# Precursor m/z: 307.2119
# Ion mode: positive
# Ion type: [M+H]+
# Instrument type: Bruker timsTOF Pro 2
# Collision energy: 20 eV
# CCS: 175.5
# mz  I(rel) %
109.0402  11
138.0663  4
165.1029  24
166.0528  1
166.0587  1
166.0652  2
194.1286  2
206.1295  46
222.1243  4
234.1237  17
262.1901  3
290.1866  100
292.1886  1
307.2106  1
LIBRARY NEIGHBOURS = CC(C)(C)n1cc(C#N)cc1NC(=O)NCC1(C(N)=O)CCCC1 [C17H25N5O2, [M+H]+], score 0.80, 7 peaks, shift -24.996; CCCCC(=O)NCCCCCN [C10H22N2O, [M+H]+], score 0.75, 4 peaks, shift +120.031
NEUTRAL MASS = 306.2056
FORMULA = C16H26N4O2
PRECURSOR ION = C16H27N4O2+
FRAGMENTS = 290.1866 C16H24N3O2+, 234.1237 C12H16N3O2+, 222.1243 C11H16N3O2+, 206.1295 C11H16N3O+, 165.1029 C9H13N2O+, 109.0402 C5H5N2O+
NEUTRAL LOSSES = H3N (ammonia) to 290.1866
SMILES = Cc1cc(C(=O)N(CC(N)=O)C2CCCC2)nn1C(C)(C)C
